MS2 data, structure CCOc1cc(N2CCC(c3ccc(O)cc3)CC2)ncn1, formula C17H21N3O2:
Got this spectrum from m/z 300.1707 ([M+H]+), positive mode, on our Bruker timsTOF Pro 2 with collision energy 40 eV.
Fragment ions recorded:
strong (>30%): 124.051 272.140
medium (5-30%): 84.081 133.065 150.067 178.098 228.102
weak (<5%): 107.050 119.050 199.086 227.118
CCS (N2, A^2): 179.5
